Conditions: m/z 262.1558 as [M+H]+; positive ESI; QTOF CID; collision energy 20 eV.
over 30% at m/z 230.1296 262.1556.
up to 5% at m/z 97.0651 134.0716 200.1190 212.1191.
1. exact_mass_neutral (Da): 261.1477
2. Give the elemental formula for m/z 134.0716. C7H8N3+
3. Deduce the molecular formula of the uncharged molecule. C14H19N3O2
4. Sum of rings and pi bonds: 7
5. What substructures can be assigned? methoxy, benzene ring, imidazole
6. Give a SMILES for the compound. c1cccc2nc(NCC3(OC)CCOCC3)[nH]c12
7. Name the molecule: N-[(4-methoxyoxan-4-yl)methyl]-1H-1,3-benzodiazol-2-amine
